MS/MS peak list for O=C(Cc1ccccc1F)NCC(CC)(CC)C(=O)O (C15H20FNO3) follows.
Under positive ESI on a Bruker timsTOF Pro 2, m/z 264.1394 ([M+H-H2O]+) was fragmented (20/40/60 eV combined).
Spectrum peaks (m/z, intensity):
mz[83.0296]=97
mz[83.0861]=77
mz[100.1130]=959
mz[109.0458]=999
mz[154.0676]=192
mz[166.0672]=36
mz[236.1454]=487
mz[264.1422]=24
CCS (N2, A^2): 157.4
